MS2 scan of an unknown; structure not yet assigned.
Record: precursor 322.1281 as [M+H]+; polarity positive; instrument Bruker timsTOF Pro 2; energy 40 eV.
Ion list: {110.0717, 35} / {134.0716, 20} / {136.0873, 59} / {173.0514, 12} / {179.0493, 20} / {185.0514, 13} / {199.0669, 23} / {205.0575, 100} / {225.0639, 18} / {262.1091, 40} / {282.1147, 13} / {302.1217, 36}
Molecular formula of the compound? C15H14F3N5
Structure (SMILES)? Cc1nc2n(n1)CC(Nc1ccc(C(F)(F)F)c(C#N)c1)CC2
